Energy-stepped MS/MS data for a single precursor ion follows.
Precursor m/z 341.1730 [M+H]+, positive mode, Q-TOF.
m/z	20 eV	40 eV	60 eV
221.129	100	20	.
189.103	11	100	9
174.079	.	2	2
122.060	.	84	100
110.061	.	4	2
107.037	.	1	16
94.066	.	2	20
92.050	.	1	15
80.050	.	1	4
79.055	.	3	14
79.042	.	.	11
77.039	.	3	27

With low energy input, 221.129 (C12H17N2O2+) is the prominent product ion; with high energy input, 122.060 (C7H8NO+) is.
FORMULA: C17H20N6O2
SMILES: COc1cccc(CN2CC(OC)CC2c2nnc3cnccn23)n1
NAME: 2-methoxy-6-{[(2S,4R)-4-methoxy-2-{[1,2,4]triazolo[4,3-a]pyrazin-3-yl}pyrrolidin-1-yl]methyl}pyridine
